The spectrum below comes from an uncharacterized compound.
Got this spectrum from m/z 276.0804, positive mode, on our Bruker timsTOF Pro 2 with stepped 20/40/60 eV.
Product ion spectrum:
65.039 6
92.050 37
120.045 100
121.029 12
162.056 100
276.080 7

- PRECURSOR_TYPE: [M+H]+
- Molecular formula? C13H13N3O2S
- Annotated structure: CC(=O)Nc1ccc(C(=O)Nc2ncc(C)s2)cc1
